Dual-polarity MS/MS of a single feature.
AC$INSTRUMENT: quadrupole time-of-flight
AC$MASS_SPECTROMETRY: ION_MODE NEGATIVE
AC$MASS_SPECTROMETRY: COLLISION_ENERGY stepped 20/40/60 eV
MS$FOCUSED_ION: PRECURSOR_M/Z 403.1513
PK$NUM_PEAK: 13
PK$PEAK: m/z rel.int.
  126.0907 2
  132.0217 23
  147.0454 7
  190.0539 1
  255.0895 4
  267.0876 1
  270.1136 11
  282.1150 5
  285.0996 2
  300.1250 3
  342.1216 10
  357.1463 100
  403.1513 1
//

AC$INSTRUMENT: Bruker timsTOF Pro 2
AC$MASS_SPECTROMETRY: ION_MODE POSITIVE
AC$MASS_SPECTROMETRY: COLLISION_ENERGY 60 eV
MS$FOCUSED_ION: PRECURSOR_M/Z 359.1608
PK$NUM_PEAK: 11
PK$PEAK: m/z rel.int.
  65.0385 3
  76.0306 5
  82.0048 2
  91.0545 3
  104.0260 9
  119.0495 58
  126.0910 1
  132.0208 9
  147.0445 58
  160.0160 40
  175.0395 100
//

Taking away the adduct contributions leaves 358.1531 from 403.1513 as [M+HCOO]-; 358.1535 from 359.1608 as [M+H]+.
{"formula": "C19H22N2O5", "fragments": "from the [M+H]+ precursor, 175.0395 C10H7O3+, 147.0445 C9H7O2+, 132.0208 C8H4O2+, 119.0495 C8H7O+, 104.0260 C7H4O+", "smiles": "CNC(=O)C12CCOCC1CN(C(=O)c1coc3ccc(OC)cc13)C2"}
